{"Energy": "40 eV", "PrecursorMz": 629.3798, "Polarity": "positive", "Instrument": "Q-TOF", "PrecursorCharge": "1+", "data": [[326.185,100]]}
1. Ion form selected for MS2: [2M+Na]+
2. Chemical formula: C17H25N3O2
